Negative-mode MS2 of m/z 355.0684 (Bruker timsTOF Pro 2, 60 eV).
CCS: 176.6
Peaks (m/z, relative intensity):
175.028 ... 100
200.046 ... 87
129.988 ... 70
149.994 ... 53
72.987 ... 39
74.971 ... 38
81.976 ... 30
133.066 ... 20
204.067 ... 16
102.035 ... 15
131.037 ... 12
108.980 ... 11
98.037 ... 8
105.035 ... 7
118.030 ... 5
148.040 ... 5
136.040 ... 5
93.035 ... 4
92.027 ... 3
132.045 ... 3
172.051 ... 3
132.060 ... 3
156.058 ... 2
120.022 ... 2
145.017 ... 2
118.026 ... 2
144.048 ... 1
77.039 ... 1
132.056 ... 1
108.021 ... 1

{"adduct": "[M-H]-", "precursor_ion": "C14H13F2N4O3S-", "formula": "C14H14F2N4O3S", "groups": "amide, benzene ring", "name": "N-[5-(difluoromethyl)-1,3,4-thiadiazol-2-yl]-2-[(2-ethoxyphenyl)formamido]acetamide", "smiles": "CCOc1ccccc1C(=O)NCC(=O)Nc1nnc(C(F)F)s1"}
